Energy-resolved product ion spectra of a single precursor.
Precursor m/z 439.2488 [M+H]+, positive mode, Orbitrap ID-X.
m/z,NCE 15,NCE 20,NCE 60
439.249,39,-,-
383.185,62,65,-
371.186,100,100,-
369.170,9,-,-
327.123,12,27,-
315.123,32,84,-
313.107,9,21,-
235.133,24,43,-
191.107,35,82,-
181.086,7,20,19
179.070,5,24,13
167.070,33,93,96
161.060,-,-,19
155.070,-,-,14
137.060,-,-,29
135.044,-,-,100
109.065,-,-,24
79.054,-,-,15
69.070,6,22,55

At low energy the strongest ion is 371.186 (C22H27O5+), but at high energy 135.044 (C8H7O2+) outgrows it.
- What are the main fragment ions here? 383.185 C23H27O5+, 371.186 C22H27O5+, 327.123 C19H19O5+, 315.123 C18H19O5+, 313.107 C18H17O5+, 235.133 C14H19O3+, 191.107 C12H15O2+, 181.086 C10H13O3+
- Formula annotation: C27H34O5
- How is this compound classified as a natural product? Shikimates and Phenylpropanoids / Isoflavonoids / Isoflavanones
- Compound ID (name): Licorisoflavan A
- Report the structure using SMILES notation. c12c(cc(OC)c(CC=C(C)C)c1OC)OCC(c1ccc(O)c(CC=C(C)C)c1O)C2
- Best-documented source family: Fabaceae
